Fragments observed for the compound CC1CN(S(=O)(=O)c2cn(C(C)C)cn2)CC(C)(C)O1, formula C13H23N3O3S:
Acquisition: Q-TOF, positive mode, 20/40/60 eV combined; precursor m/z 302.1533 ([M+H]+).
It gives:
84.081 (70)
87.002 (6)
96.081 (7)
109.077 (6)
110.097 (6)
114.997 (13)
128.108 (30)
129.115 (49)
130.992 (13)
157.044 (39)
173.039 (27)
181.134 (6)
188.049 (12)
217.101 (7)
230.096 (97)
238.192 (8)
245.096 (6)
284.143 (11)
302.154 (100)
CCS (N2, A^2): 173.9
